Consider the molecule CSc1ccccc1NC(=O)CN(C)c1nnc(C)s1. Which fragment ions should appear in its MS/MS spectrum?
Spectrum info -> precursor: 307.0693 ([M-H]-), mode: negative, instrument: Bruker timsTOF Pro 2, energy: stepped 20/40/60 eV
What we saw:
mz,intensity
92.0256,3
123.0131,19
138.0370,10
148.9970,3
150.0010,49
234.0738,6
249.0835,7
307.0691,100
